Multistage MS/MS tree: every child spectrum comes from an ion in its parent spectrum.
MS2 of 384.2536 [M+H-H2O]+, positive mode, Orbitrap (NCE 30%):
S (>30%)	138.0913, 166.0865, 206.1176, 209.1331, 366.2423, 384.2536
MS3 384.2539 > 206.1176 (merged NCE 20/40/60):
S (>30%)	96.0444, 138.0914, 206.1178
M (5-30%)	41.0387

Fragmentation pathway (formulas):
C24H34NO3+ -(C12H18O)-> C12H16NO2+
{"formula": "C24H35NO4", "class": "Alkaloids and derivatives > Cytochalasans > Aspochalasins", "np_class": "Alkaloids > Pseudoalkaloids > Cytochalasan alkaloids", "smiles": "CC1=CC2C=C(C)C(C)C3C(CC(C)C)NC(=O)C23C(=O)C=CC(O)C(O)CC1", "name": "Aspochalasin D", "reported_from": "Aspergillus microcysticus, Aspergillus flavipes, Aspergillus neoniveus"}
